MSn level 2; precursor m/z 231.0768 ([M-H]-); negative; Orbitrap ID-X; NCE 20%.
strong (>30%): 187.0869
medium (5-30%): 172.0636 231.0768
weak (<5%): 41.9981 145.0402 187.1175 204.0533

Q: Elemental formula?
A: C12H12N2O3
Q: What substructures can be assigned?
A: carboxylic acid, benzene ring, pyrimidine
Q: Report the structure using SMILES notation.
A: Cn1c(CCC(=O)O)nc(=O)c2ccccc21
